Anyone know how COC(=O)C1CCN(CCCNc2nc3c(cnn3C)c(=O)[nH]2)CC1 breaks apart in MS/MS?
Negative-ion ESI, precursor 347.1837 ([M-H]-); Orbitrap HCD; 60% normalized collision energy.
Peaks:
strong (>30%): 164.057
medium (5-30%): 224.140 192.114 150.103 121.052 41.998 41.014
weak (<5%): 178.073 154.087 122.035 79.030 67.030 55.030
